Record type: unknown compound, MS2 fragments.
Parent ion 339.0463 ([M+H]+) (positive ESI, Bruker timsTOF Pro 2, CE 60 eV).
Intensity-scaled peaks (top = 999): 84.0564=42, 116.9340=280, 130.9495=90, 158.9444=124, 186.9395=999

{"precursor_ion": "C13H16BrN4O2+", "fragments": "186.9395 C6H4BrO2+, 158.9444 C5H4BrO+, 130.9495 C4H4Br+, 116.9340 C3H2Br+, 84.0564 C3H6N3+", "formula": "C13H15BrN4O2", "rdbe": "8", "smiles": "Cc1oc(Br)cc1C(=O)N1CCCC1c1nncn1C", "name": "3-[1-(5-bromo-2-methylfuran-3-carbonyl)pyrrolidin-2-yl]-4-methyl-4H-1,2,4-triazole"}
